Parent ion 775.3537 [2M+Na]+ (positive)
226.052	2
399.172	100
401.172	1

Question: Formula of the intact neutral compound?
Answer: C20H28N2O3S
Question: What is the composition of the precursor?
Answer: C40H56N4NaO6S2+
Question: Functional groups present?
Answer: sulfone; urea; benzene ring
Question: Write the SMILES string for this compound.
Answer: C1CC(S(C)(=O)=O)CCC1NC(=O)N1CC=C(c2cccc(C)c2)CC1
Question: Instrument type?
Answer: Bruker timsTOF Pro 2
Question: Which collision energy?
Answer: 40 eV
Question: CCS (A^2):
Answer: 277.7
